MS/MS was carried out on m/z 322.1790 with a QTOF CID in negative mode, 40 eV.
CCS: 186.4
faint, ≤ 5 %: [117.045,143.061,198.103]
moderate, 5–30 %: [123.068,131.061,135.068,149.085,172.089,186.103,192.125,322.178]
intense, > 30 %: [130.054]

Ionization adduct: [M-H]-
What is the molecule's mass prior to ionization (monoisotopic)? 323.1858
Formula, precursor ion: C17H20N7-
List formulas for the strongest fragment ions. 192.125 C9H14N5-; 186.103 C11H12N3-; 172.089 C10H10N3-; 149.085 C7H9N4-; 135.068 C6H7N4-; 131.061 C8H7N2-; 130.054 C8H6N2-; 123.068 C5H7N4-
The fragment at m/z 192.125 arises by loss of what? C8H6N2
Deduce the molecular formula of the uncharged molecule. C17H21N7
Annotated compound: 6-{4-[(1H-1,3-benzodiazol-2-yl)methyl]piperazin-1-yl}-N-methylpyrimidin-4-amine
Inferred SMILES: CNc1cc(N2CCN(Cc3nc4ccccc4[nH]3)CC2)ncn1
